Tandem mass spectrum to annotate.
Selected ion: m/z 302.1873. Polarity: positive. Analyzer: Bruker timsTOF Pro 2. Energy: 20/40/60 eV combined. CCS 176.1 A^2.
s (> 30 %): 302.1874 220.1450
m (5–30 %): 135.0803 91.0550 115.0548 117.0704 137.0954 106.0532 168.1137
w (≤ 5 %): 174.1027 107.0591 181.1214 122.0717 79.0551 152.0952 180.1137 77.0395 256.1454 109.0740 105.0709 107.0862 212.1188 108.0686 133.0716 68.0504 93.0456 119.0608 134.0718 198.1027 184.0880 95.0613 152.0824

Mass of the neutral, [M+H]+ basis: 302.1873 - 1.0073 = 301.1800 Da
Neutral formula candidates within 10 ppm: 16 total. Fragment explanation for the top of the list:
C10H23N9S +1.0 ppm, 79%
C17H23N3O2 +3.3 ppm, 95%
C10H20FN9O +8.4 ppm, 87%
C12H21F2N7 -8.7 ppm, 80%
Most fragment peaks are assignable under C17H23N3O2, so it is kept (+3.3 ppm, RDBE 8).
Key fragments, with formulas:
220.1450 C12H18N3O+, loss of C5H6O
135.0803 C9H11O+, loss of C8H13N3O
117.0704 C9H9+, loss of C8H15N3O2
115.0548 C9H7+, loss of C8H17N3O2
91.0550 C7H7+, loss of C10H17N3O2
Assign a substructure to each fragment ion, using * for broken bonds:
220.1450 *C1CCCN1c1cc(C)nc(COCC)n1
135.0803 *CCCC(*)c1ccc(C)o1
Output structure CCOCc1nc(C)cc(N2CCCC2c2ccc(C)o2)n1, formula C17H23N3O2.
